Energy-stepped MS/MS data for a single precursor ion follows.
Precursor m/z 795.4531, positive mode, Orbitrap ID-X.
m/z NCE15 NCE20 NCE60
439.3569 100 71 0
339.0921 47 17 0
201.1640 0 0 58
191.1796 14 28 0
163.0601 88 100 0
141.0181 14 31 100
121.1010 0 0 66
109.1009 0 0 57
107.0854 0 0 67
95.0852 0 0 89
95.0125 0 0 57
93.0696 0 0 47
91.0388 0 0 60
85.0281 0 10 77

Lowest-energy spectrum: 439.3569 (C30H47O2+) on top. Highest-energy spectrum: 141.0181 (C6H5O4+) on top.
ADDUCT	[M+H]+
FORMULA	C42H66O14
CLASS	Terpene glycosides
SMILES	CC1(C)CCC2(C(=O)O)CCC3(C)C(=CCC4C5(C)CCC(OC6OC(C(=O)O)C(O)C(OC7OC(CO)C(O)C(O)C7O)C6O)C(C)(C)C5CCC43C)C2C1
NAME	Calenduloside G
REPORTED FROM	Aralia elata, Aralia armata
